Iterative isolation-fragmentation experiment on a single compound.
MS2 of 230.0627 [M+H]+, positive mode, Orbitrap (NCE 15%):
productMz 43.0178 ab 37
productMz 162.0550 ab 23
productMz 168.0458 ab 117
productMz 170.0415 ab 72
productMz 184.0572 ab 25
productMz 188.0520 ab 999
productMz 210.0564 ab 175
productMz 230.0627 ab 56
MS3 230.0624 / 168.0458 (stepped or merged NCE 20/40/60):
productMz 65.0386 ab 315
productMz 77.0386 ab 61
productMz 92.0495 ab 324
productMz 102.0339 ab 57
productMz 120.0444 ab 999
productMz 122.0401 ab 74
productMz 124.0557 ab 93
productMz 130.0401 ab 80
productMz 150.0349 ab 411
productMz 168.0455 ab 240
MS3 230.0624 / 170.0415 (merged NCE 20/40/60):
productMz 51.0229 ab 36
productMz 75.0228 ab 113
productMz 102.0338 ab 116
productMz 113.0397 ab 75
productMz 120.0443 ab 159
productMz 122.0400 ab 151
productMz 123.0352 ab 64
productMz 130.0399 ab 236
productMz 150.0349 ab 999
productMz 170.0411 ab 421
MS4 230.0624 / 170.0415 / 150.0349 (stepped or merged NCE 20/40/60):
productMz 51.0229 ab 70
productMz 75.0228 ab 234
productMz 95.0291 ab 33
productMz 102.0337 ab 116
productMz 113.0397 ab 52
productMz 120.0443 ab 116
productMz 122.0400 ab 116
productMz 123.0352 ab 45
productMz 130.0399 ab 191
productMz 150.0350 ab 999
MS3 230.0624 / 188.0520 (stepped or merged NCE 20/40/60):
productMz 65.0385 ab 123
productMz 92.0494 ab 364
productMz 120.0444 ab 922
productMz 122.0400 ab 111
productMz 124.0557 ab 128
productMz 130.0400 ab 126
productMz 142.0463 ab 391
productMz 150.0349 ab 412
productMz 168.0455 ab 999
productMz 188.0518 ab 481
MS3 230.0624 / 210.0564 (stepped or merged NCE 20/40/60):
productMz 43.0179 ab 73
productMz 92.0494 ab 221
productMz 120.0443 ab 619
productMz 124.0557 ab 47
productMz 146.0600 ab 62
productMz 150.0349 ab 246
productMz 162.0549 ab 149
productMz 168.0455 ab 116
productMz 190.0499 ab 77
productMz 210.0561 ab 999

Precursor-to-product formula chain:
C10H10F2NO3+, minus C2H3FO gives C8H7FNO2+
C10H10F2NO3+, minus C2H4O2 gives C8H6F2NO+, minus FH gives C8H5FNO+
C10H10F2NO3+, minus C2H2O gives C8H8F2NO2+
C10H10F2NO3+, minus FH gives C10H9FNO3+
FORMULA	C10H9F2NO3
SMILES	CC(=O)Nc1ccccc1C(F)(F)C(=O)O
